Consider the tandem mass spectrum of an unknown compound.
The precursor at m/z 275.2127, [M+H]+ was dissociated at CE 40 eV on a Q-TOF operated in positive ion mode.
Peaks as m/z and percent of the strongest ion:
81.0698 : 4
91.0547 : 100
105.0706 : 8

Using [M+H]+, the arithmetic 275.2127 - 1.0073 gives 274.2054 Da for M.
Entry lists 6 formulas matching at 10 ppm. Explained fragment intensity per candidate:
C14H27FN2O2 -0.8 ppm, 11%
C15H31O2P -2.7 ppm, 4%
C17H26N2O +3.3 ppm, 100%
C10H23FN8 +8.9 ppm, 4%
C17H26N2O is favoured by the fragmentation data (+3.3 ppm; RDBE 6).
Product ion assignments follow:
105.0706 C8H9+, loss of C9H18N2O
91.0547 C7H7+, loss of C10H20N2O; benzyl/tropylium
81.0698 C6H9+, loss of C11H18N2O
Substructure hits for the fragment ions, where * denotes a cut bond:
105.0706 *C(*)Cc1ccccc1
91.0547 *Cc1ccccc1
81.0698 *C1CCCCC1*
Candidate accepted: CN(C)CC(=O)NC1CCCCC1Cc1ccccc1, C17H26N2O.
